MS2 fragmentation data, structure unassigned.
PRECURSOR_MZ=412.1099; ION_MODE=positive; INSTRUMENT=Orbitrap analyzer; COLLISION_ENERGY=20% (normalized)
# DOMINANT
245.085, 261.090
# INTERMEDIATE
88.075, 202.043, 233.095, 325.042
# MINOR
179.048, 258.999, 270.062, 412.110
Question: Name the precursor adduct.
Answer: [M+H]+
Question: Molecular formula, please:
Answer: C16H21N5O4S2
Question: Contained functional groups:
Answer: amide; sulfonamide; benzene ring; piperidine; morpholine
Question: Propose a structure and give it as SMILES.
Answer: O=C(Nc1cccc2nsnc12)C1CCN(S(=O)(=O)N2CCOCC2)CC1
Question: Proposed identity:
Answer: N-(2,1,3-BENZOTHIADIAZOL-4-YL)-1-(MORPHOLINE-4-SULFONYL)PIPERIDINE-4-CARBOXAMIDE
